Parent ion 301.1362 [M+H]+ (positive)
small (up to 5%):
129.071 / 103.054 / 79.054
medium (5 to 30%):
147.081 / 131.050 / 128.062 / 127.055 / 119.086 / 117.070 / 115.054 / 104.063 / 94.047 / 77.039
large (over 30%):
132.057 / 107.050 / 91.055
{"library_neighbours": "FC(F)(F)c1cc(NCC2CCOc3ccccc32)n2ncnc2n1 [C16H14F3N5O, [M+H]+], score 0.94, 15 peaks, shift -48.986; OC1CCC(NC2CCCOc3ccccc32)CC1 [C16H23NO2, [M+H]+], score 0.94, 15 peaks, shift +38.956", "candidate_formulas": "C14H18F2N2O3 (+1.2 ppm), C11H19F3N2O4 (-2.6 ppm), C19H21ClO (+2.8 ppm); 36 CHNOPSFCl formulas within 10 ppm", "formula": "C14H18F2N2O3", "diagnostic_ions": "91.055 = benzyl/tropylium, 77.039 = phenyl", "smiles": "O=C(NCC1CCOc2ccccc21)NCC(F)(F)CO", "instrument": "Bruker timsTOF Pro 2", "collision_energy": "60 eV", "ccs": "161.2"}
